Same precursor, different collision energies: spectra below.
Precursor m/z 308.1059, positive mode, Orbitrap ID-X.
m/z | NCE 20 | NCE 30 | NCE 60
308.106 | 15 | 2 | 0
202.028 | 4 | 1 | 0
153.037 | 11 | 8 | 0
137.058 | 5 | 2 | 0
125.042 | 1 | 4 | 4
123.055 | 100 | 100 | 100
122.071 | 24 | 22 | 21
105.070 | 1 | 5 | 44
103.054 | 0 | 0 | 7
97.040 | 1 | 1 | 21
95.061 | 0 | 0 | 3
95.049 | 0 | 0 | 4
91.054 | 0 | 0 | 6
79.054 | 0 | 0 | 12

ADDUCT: [M+H]+
FRAGMENTS: 153.037 C8H9OS+, 123.055 C6H7N2O+, 122.071 C6H8N3+, 105.070 C8H9+, 97.040 C4H5N2O+
FORMULA: C14H17N3O3S
SMILES: Cc1ccc(C)c(S(=O)(=O)NCCn2ncccc2=O)c1
